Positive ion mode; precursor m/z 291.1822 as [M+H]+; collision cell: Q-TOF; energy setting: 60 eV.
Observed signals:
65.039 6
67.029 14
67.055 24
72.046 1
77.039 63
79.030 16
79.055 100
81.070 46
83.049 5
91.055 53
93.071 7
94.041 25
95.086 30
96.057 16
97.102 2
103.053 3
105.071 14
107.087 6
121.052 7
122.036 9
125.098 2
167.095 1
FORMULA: C15H22N4O2
SMILES: C1COC2CCCC(Nc3ccc(C(=O)NCC)nn3)C12
